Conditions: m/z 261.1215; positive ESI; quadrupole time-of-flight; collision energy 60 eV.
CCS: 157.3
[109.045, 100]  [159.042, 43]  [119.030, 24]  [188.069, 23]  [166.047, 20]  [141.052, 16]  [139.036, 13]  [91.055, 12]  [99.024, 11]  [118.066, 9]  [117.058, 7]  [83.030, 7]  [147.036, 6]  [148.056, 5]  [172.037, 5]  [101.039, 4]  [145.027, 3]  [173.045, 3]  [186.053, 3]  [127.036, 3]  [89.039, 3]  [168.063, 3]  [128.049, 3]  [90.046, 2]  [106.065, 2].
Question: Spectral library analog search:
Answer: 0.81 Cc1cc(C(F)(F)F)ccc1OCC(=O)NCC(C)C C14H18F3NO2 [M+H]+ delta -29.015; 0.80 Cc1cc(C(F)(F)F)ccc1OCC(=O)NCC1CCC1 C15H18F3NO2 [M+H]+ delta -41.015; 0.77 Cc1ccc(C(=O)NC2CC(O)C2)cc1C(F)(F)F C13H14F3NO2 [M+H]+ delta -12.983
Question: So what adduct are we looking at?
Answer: [M+H]+
Question: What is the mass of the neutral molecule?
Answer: 260.1136
Question: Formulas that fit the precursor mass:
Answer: C9H16F4N2O2 (-2.2 ppm), C12H15F3N2O (+2.2 ppm), C5H12F4N8 (+8.1 ppm), C9H16N4O5 (+8.3 ppm); 18 CHNOPSFCl formulas within 10 ppm
Question: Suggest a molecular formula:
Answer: C12H15F3N2O
Question: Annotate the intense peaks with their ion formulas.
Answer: 188.069 C9H9F3N+; 159.042 C8H6F3+; 139.036 C8H5F2+; 119.030 C8H4F+; 91.055 C7H7+
Question: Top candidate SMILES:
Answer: c1ccc(NCC(=O)NCC)c(C)c1C(F)(F)F
Question: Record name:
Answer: N-ethyl-2-{[2-methyl-3-(trifluoromethyl)phenyl]amino}acetamide
